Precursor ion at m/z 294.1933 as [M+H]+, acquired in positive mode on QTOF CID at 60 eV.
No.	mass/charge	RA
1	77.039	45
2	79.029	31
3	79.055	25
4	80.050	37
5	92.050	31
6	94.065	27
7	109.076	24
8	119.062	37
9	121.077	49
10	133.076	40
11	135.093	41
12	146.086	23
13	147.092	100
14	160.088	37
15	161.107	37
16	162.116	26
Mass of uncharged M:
293.1852
Deduce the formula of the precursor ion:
C14H24N5O2+
Major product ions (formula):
133.076 C8H9N2+, 119.062 C7H7N2+, 80.050 C5H6N+
Label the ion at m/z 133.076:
C8H9N2+
Neutral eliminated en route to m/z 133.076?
C6H15N3O2
Give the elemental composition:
C14H23N5O2
DBE:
6
Moieties:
amide, alcohol, tertiary amine, aniline nitrogen, piperazine
What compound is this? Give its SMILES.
CC1CN(c2ccc(C(=O)NCCO)nn2)CC(C)N1C
